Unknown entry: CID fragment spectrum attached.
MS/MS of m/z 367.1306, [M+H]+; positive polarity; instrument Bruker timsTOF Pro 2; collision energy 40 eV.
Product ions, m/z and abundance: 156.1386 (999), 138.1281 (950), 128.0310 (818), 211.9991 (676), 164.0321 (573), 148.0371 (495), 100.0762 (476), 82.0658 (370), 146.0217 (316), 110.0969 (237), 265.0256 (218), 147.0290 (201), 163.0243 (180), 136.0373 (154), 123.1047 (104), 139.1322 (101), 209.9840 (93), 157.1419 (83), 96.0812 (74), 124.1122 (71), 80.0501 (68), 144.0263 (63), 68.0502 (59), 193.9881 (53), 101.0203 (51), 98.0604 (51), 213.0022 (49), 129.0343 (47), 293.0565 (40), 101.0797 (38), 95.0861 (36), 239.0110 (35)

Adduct [M+H]+ -> M = 367.1306 - 1.0073 = 366.1233 Da
Of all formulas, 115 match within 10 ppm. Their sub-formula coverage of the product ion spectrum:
C14H20F2N2O7 -1.5 ppm, 81%
C13H15F5N6O +1.6 ppm, 72%
C17H19FN2O6 +1.7 ppm, 80%
C15H21F3N2O3S +2.3 ppm, 94%
C13H18N8O3S +2.9 ppm, 85%
Of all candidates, C15H21F3N2O3S explains the product ions best (+2.3 ppm, RDBE 5).
What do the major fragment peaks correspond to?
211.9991 C6H5F3NO2S+, loss of C9H17NO
156.1386 C9H18NO+, loss of C6H4F3NO2S
148.0371 C6H5F3N+, loss of C9H17NO3S
146.0217 C6H3F3N+, loss of C9H19NO3S
138.1281 C9H16N+, loss of C6H6F3NO3S
128.0310 C6H4F2N+, loss of C9H18FNO3S
110.0969 C7H12N+, loss of C8H10F3NO3S
100.0762 C5H10NO+, loss of C10H12F3NO2S
82.0658 C5H8N+, loss of C10H14F3NO3S
Bond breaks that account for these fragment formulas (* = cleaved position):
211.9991 *S(=O)(=O)c1ccc(C(F)(F)F)nc1
156.1386 *N1CCC(C(C)(C)C)C(O)C1
148.0371 *c1ccc(C(F)(F)F)nc1
146.0217 *c1ccc(C(F)(F)F)nc1
These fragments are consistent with 4-tert-butyl-1-{[6-(trifluoromethyl)pyridin-3-yl]sulfonyl}piperidin-3-ol, C15H21F3N2O3S (CC(C)(C)C1CCN(S(=O)(=O)c2ccc(C(F)(F)F)nc2)CC1O).
